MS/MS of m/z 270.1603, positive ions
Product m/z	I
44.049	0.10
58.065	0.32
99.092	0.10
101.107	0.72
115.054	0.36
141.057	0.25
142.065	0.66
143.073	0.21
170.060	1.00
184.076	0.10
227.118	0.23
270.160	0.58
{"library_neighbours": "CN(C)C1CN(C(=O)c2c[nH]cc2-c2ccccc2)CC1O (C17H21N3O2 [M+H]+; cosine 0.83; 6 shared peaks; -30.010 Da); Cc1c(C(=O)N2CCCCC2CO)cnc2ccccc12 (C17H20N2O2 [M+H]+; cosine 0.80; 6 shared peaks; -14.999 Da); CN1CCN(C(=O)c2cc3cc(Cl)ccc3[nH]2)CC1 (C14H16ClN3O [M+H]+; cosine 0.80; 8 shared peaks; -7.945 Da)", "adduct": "[M+H]+", "candidate_formulas": "C8H21ClFN7 (-0.3 ppm), C16H19N3O (+0.8 ppm), C8H23N5O3S (+3.2 ppm), C13H20FN3O2 (-3.5 ppm)", "formula": "C16H19N3O", "precursor_ion": "C16H20N3O+", "fragments": "170.060 C11H8NO+; 142.065 C10H8N+; 141.057 C10H7N+; 101.107 C5H13N2+; 58.065 C3H8N+", "groups": "amide; tertiary amine; benzene ring; pyridine; piperazine", "smiles": "CN1CCN(C(=O)Cc2cccc3ncccc23)CC1", "instrument": "Orbitrap ID-X, MSn scans merged into one pseudo-MS2", "collision_energy": "NCE 20/30/40/60 merged"}
